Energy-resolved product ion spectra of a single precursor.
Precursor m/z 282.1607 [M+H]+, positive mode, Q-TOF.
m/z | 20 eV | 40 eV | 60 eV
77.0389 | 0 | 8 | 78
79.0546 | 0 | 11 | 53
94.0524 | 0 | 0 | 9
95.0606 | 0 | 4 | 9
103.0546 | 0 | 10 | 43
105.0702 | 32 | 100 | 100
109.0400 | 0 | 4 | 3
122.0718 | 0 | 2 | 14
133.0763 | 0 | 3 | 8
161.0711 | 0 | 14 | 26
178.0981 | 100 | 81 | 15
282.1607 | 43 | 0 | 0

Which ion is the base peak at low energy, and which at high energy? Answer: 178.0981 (C9H12N3O+) and 105.0702 (C8H9+), respectively.
Which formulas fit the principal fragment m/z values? 178.0981 C9H12N3O+, 161.0711 C9H9N2O+, 122.0718 C6H8N3+, 105.0702 C8H9+, 103.0546 C8H7+, 79.0546 C6H7+, 77.0389 C6H5+. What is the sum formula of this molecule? C17H19N3O. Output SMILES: c1(N2CCCC2=O)ccc(NC(C)c2ccccc2)nc1.
